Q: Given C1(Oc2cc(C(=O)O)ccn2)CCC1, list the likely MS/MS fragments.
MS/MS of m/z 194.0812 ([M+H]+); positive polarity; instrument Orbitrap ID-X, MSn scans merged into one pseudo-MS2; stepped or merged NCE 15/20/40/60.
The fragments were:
194.0811 110
140.0340 999
122.0234 31
104.0129 24
76.0180 61
67.0177 25
66.0336 330
55.0539 301
